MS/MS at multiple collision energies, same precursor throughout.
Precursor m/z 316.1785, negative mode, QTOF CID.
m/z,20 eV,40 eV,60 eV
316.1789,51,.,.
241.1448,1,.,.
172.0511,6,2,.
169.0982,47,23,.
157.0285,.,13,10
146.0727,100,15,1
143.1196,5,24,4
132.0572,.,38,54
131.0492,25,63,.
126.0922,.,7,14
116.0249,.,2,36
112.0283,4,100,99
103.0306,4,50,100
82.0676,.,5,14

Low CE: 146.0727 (C8H8N3-) most intense. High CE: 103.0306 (C6H3N2-) most intense.
- Which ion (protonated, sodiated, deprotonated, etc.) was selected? [M-H]-
- Peak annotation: 169.0982 C8H13N2O2-; 146.0727 C8H8N3-; 143.1196 C7H15N2O-; 132.0572 C7H6N3-; 126.0922 C7H12NO-; 116.0249 C6H2N3-; 103.0306 C6H3N2-; 82.0676 C5H8N-
- Predicted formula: C16H23N5O2
- Top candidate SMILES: CNC(=O)C(CC(C)C)NC(=O)CN(C)c1ccc(C#N)cn1
